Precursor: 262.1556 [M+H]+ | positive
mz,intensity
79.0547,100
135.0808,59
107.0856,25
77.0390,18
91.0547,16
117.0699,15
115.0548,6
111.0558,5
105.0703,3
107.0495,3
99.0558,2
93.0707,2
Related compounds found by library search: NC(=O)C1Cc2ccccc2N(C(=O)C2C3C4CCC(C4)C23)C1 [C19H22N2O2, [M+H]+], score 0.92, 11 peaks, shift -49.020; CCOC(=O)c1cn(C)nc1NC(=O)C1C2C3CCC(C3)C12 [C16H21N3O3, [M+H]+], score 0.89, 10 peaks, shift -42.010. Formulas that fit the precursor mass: C7H19N9S (-0.3 ppm), C11H20FN3O3 (-2.1 ppm), C14H19N3O2 (+2.3 ppm), C9H20ClN7 (+5.6 ppm), C7H16FN9O (+8.2 ppm); 8 CHNOPSFCl formulas within 10 ppm. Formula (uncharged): C14H19N3O2. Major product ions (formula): 135.0808 C9H11O+, 117.0699 C9H9+, 115.0548 C9H7+, 111.0558 C5H7N2O+, 107.0856 C8H11+, 91.0547 C7H7+, 79.0547 C6H7+, 77.0390 C6H5+. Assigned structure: Cc1noc(CCNC(=O)C2C3C4CCC(C4)C23)n1. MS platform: Bruker timsTOF Pro 2. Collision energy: 40 eV.
